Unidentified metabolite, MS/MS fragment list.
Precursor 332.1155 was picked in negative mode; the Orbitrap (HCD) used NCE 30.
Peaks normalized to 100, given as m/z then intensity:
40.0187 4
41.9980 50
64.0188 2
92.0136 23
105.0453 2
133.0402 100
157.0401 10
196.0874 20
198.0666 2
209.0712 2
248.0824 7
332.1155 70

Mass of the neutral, [M-H]- basis: 332.1155 + 1.0073 = 333.1228 Da
At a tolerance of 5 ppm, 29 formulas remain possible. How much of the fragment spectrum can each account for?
C9H17FN9O2P +0.3 ppm, 100%
C18H15N5O2 +0.6 ppm, 100%
C15H16FN5O3 -2.8 ppm, 97%
C16H20N3O3P -4.4 ppm, 97%
Equal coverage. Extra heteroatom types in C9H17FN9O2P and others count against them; C18H15N5O2 stands (+0.6 ppm, RDBE 14).
Explained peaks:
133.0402 C7H5N2O-, loss of C11H9N3O
41.9980 CNO-, loss of C17H14N4O; cyanate
In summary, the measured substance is Cc1ccn(-c2cccc(NC(=O)c3cc(-c4ccoc4)n[nH]3)c2)n1, of composition C18H15N5O2.
